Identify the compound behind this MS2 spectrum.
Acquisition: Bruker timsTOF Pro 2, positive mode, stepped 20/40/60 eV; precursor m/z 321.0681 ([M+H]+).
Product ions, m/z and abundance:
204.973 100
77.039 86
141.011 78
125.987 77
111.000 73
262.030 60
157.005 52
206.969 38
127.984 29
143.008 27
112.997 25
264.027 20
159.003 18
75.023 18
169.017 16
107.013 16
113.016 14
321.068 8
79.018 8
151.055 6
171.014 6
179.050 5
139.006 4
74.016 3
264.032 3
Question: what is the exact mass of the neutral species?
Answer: 320.0598
Question: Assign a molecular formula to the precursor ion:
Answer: C12H18ClN2O4S+
Question: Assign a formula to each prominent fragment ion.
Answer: 262.030 C10H13ClNO3S+, 204.973 C7H6ClO3S+, 179.050 C5H11N2O3S+, 141.011 C7H6ClO+, 113.016 C6H6Cl+, 111.000 C6H4Cl+, 77.039 C6H5+, 75.023 C6H3+
Question: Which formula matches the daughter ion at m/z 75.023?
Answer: C6H3+
Question: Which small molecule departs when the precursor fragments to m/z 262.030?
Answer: C2H5NO
Question: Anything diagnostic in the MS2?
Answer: 77.039 = phenyl
Question: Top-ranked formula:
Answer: C12H17ClN2O4S
Question: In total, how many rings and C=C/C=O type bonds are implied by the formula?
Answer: 5
Question: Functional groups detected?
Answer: amide, methoxy, sulfonamide, benzene ring, aryl chloride
Question: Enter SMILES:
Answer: CCN(CC(=O)NC)S(=O)(=O)c1ccc(OC)c(Cl)c1
Question: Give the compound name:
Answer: 2-(N-ethyl-3-chloro-4-methoxybenzenesulfonamido)-N-methylacetamide
